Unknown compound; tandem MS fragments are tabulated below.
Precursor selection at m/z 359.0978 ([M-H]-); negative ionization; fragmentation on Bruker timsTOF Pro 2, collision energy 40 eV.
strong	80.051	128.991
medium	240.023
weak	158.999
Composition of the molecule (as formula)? C16H19ClF2N2O3. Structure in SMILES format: OCC1(F)CCN(C(=O)NC2CCOC2c2ccc(Cl)c(F)c2)C1. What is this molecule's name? rac-N-[(2R,3S)-2-(4-chloro-3-fluorophenyl)oxolan-3-yl]-3-fluoro-3-(hydroxymethyl)pyrrolidine-1-carboxamide.
